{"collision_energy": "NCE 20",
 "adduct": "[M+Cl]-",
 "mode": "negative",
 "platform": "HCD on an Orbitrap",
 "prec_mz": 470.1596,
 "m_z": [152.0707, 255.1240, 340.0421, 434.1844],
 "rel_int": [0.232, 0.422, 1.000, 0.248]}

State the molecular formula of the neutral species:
C23H25N5O4
What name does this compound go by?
3-(3,5-DIMETHOXYPHENYL)-1-{3-[6-(MORPHOLIN-4-YL)PYRIDAZIN-3-YL]PHENYL}UREA
Please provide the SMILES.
c1(NC(=O)Nc2cccc(-c3ccc(N4CCOCC4)nn3)c2)cc(OC)cc(OC)c1
